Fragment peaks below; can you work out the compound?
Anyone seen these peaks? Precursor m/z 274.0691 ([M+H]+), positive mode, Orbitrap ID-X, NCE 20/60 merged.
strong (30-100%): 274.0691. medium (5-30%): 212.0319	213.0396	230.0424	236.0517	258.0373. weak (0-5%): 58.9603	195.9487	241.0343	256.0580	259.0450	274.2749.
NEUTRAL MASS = 273.0613
PRECURSOR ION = C12H11F3NO3+
FRAGMENTS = 258.0373 C11H7F3NO3+; 236.0517 C12H8F2NO2+; 230.0424 C10H7F3NO2+; 213.0396 C10H6F3NO+; 212.0319 C10H5F3NO+
FORMULA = C12H10F3NO3
RDBE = 7
GROUPS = methoxy; benzene ring; pyridine; trifluoromethyl
SMILES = COc1cc2[nH]c(=O)cc(C(F)(F)F)c2cc1OC
